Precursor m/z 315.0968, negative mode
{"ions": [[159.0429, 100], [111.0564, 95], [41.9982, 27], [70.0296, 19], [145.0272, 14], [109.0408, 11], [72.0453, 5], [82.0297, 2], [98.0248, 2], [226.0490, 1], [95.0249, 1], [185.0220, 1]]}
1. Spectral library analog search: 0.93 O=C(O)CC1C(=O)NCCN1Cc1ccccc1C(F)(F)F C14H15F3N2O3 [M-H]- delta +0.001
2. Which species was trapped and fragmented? [M-H]-
3. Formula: C14H15F3N2O3
4. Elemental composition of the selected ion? C14H14F3N2O3-
5. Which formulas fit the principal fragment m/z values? 159.0429 C8H6F3-; 111.0564 C5H7N2O-; 41.9982 CNO-
6. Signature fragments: 41.9982 = cyanate
7. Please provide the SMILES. OC(=O)CC1C(=O)NCCN1Cc1cccc(C(F)(F)F)c1
8. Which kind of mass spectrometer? Orbitrap ID-X
9. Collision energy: NCE 60
